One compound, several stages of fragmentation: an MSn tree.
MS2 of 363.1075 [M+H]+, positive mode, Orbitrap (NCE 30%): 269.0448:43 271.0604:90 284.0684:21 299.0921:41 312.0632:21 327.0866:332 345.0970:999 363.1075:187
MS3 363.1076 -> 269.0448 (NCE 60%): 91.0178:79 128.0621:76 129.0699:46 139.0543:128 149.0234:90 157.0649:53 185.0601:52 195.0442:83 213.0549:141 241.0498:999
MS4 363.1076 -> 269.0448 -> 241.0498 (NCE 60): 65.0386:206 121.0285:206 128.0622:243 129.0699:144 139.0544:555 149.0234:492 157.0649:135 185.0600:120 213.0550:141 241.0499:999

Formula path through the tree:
C18H19O8+ -(C3H10O3)-> C15H9O5+ -(CO)-> C14H9O4+
1. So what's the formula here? C18H18O8
2. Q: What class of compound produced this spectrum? 1-benzopyrans
3. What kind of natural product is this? Polyketides > Xanthones
4. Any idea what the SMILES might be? COc1cc(O)c(C(CO)C(O)CO)c2oc3cccc(O)c3c(=O)c12
5. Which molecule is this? Secosterigmatocystin
6. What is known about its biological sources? Bipolaris sorokiniana, Aspergillus nidulans
